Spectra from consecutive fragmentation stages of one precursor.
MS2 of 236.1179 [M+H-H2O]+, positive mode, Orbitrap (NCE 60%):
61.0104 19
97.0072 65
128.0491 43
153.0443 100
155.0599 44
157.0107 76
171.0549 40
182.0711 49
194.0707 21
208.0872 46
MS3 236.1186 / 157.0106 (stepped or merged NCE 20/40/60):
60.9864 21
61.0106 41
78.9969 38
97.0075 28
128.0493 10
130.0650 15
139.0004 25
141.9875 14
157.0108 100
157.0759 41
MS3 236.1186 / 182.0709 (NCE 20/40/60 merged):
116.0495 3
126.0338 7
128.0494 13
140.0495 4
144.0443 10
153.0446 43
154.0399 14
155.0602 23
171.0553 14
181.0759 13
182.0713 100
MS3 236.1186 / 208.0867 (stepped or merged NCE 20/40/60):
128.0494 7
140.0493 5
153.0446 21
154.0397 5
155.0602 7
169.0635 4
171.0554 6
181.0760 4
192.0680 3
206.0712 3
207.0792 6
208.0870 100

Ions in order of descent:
C15H14N3+, minus C4H6 gives C11H8N3+
C15H14N3+, minus C2H4 gives C13H10N3+
{"formula": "C15H15N3O", "smiles": "N#Cc1cc2ccccc2nc1N1CCC(O)CC1"}
